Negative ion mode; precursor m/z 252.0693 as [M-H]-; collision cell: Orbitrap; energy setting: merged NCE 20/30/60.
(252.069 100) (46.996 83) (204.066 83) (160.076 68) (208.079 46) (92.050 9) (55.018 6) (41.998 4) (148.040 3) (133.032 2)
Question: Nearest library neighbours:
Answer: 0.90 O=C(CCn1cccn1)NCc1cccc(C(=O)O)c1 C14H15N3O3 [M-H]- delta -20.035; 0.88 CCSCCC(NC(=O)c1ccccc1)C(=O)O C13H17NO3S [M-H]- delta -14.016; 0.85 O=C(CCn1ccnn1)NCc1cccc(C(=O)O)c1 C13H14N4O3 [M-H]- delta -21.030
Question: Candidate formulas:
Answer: C7H16ClN5OS (+0.7 ppm), C13H8FN5 (+0.8 ppm), C9H13F2NO5 (+1.6 ppm), C10H17F2NS2 (-1.9 ppm), C12H15NO3S (-2.7 ppm); 7 CHNOPSFCl formulas within 5 ppm
Question: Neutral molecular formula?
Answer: C12H15NO3S
Question: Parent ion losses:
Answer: CO2 (carbon dioxide) to 208.079; CH4S (methanethiol) to 204.066
Question: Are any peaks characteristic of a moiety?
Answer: 41.998 = cyanate
Question: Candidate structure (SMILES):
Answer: CSCC(C)C(=O)Nc1ccc(C(=O)O)cc1
